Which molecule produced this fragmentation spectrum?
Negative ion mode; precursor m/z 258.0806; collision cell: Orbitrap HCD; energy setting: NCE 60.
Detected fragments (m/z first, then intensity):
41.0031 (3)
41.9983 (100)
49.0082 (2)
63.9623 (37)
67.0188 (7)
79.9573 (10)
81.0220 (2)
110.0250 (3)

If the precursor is [M-H]-, then M = 258.0806 + 1.0073 = 259.0879 Da.
11 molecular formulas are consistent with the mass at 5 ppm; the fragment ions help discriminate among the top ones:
C11H17NO4S +0.2 ppm, 100%
C9H11F2N5O2 -0.8 ppm, 72%
C6H18ClN5O2S +3.5 ppm, 85%
C8H18FNO5S -4.2 ppm, 91%
With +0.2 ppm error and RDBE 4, C11H17NO4S fits the fragments better than the alternatives.
Working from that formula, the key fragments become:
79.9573 O3S-, loss of C11H16NO
67.0188 C4H3O-, loss of C7H13NO3S
63.9623 O2S-, loss of C11H16NO2
41.9983 CNO-, loss of C10H16O3S; cyanate
Result: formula C11H17NO4S, SMILES CCC(CC)CS(=O)(=O)NC(=O)c1ccco1
